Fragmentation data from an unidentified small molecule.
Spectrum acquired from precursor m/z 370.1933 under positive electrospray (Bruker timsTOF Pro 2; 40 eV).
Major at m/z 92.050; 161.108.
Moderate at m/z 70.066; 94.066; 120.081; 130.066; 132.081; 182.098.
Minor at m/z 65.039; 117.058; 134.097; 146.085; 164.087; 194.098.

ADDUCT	[M+H]+
FORMULA	C21H24FN3O2
SMILES	O=C(CN(Cc1cccnc1)C1CC1)N1CCOC(c2ccc(F)cc2)C1
NAME	2-{cyclopropyl[(pyridin-3-yl)methyl]amino}-1-[2-(4-fluorophenyl)morpholin-4-yl]ethan-1-one
